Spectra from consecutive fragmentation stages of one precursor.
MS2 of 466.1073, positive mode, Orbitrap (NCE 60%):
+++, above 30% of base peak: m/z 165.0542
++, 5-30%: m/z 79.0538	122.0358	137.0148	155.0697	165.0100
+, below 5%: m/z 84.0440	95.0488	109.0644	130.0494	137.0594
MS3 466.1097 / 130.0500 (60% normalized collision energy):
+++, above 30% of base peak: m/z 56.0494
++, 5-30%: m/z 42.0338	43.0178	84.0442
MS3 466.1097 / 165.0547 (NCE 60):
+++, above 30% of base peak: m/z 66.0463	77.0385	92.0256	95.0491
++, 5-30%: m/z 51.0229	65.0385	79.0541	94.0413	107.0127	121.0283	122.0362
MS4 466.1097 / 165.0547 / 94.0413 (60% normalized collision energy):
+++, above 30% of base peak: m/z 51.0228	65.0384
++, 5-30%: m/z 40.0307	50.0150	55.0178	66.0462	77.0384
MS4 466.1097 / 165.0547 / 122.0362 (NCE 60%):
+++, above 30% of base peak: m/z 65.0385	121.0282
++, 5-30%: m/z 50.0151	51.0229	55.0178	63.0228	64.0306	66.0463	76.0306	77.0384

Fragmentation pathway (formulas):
C22H25ClNO6S+, minus C17H17ClO3S gives C5H8NO3+
C22H25ClNO6S+, minus C13H16ClNO3S gives C9H9O3+, minus C3H3O2 gives C6H6O+
C22H25ClNO6S+, minus C13H16ClNO3S gives C9H9O3+, minus C2H3O gives C7H6O2+
adduct	[M+H]+
formula	C22H24ClNO6S
smiles	COc1ccc(C(=O)CC(SCC(NC(C)=O)C(=O)O)c2ccc(Cl)cc2)cc1OC
